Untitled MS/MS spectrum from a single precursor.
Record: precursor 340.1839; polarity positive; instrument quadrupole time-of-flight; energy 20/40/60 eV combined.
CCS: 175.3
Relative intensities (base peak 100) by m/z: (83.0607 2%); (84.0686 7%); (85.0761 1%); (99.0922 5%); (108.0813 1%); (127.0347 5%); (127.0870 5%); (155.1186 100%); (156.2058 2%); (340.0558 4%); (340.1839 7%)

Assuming [M+H]+, subtracting the adduct gives 340.1839 - 1.0073 = 339.1766 Da for the neutral.
31 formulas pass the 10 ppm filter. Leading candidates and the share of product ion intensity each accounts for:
C10H23F2N9S +0.3 ppm, 99%
C12H21N9O3 -0.3 ppm, 99%
C17H23F2N3O2 +2.3 ppm, 99%
C16H25N3O5 -8.2 ppm, 99%
C12H21F4N7 -8.4 ppm, 99%
Tie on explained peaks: C17H23F2N3O2 vs C12H21N9O3. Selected C17H23F2N3O2 at +2.3 ppm, RDBE 7.
Fragment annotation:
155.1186 C8H15N2O+, loss of C9H9F2NO
127.0870 C6H11N2O+, loss of C11H13F2NO
127.0347 C7H5F2+, loss of C10H19N3O2
99.0922 C5H11N2+, loss of C12H13F2NO2
84.0686 C4H8N2+, loss of C13H16F2NO2
Pretty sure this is CN(Cc1ccc(F)cc1F)C(=O)C1(N2CCNCC2)CCOC1 - formula checks out as C17H23F2N3O2.
